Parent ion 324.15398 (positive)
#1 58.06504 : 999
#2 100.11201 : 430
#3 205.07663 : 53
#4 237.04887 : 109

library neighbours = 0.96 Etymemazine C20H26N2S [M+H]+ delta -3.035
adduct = [M+H]+
neutral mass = 323.1456
formula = C19H21N3S
diagnostic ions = 58.06504 = dimethyliminium
class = Benzothiazines / Phenothiazines
smiles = CC(CN(C)C)CN1c2ccccc2Sc2ccc(C#N)cc21
name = Cyamemazine
instrument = Orbitrap ID-X
collision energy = NCE 45%
